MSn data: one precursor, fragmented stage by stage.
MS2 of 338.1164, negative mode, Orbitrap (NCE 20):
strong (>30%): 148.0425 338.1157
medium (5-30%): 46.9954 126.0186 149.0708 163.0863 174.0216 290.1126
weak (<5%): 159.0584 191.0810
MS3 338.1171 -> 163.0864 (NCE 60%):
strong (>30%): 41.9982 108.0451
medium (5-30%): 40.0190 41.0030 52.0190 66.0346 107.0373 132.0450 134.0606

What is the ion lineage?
C15H20N3O4S- -(C6H9NO3S)-> C9H11N2O-
{"adduct": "[M-H]-", "formula": "C15H21N3O4S", "smiles": "CSCCC(NC(=O)Cn1nc2c(cc1=O)CCCC2)C(=O)O"}
